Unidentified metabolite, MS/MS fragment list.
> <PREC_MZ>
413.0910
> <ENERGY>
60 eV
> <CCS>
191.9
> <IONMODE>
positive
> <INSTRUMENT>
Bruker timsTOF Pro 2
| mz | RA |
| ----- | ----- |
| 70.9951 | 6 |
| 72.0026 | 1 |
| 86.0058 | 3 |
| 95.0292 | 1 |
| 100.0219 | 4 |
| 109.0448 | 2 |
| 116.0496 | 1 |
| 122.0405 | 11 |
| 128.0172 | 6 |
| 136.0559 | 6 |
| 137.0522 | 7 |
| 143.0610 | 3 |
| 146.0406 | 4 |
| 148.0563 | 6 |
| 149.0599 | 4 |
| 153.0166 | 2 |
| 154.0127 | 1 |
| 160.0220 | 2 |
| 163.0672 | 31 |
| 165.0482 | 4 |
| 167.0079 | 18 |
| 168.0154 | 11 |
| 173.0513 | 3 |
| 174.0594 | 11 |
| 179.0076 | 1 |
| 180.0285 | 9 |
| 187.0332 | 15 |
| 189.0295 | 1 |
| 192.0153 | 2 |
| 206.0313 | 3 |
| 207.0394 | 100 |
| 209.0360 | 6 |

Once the [M+H]+ adduct is accounted for, M = 413.0910 - 1.0073 = 412.0837 Da.
258 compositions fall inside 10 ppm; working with C20H17FN4OS2 (+2.3 ppm; RDBE 14).
What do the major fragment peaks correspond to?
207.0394 C10H8FN2S+, loss of C10H10N2OS
165.0482 C8H9N2S+, loss of C12H9FN2OS
136.0559 C8H7FN+, loss of C12H11N3OS2
122.0405 C7H5FN+, loss of C13H13N3OS2
100.0219 C4H6NS+, loss of C16H12FN3OS
Fragment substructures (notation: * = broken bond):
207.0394 *Cc1csc(N(*)c2ccccc2F)n1
165.0482 *Sc1nc(C)cc(C)c1C#N
100.0219 *Cc1csc(*)n1
Confirmed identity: N-(4-{[(3-cyano-4,6-dimethylpyridin-2-yl)sulfanyl]methyl}-1,3-thiazol-2-yl)-N-(2-fluorophenyl)acetamide, C20H17FN4OS2, CC(=O)N(c1nc(CSc2nc(C)cc(C)c2C#N)cs1)c1ccccc1F
